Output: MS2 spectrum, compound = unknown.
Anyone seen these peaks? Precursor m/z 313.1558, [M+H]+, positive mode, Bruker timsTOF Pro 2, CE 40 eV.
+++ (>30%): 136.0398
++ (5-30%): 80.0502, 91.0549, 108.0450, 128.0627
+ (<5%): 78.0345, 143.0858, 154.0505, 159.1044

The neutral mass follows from [M+H]+ as 313.1558 - 1.0073 = 312.1485 Da.
A 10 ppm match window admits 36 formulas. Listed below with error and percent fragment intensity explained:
C15H21FN2O4 0.0 ppm, 100%
C18H20N2O3 +3.6 ppm, 100%
C13H21ClN6O +6.4 ppm, 100%
C12H21N6O2P +6.9 ppm, 97%
C15H24N2O3S -7.2 ppm, 100%
Fragment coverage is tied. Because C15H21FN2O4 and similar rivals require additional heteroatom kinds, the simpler C18H20N2O3 is chosen (+3.6 ppm; RDBE 10).
What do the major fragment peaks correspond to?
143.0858 C11H11+, loss of C7H10N2O3
136.0398 C7H6NO2+, loss of C11H15NO
128.0627 C10H8+, loss of C8H13N2O3
108.0450 C6H6NO+, loss of C12H15NO2
91.0549 C7H7+, loss of C11H14N2O3
80.0502 C5H6N+, loss of C13H15NO3
Each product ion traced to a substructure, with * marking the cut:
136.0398 *C(=O)c1coc(C2CC2)n1
108.0450 *c1coc(C2CC2)n1
Correct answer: O=C(c1coc(C2CC2)n1)N1CCC(CO)(c2ccccc2)C1 with formula C18H20N2O3
